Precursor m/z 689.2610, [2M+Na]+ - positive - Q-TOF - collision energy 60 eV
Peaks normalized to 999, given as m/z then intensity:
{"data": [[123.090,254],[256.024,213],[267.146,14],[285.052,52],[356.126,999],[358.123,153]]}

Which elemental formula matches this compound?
C16H20ClN5O
For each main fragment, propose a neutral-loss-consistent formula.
123.090 C5H12N2Na+
Rings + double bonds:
9
Tentative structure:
Cc1cn(-c2ccc(Cl)cc2)nc1NC(=O)N1CC(N(C)C)C1
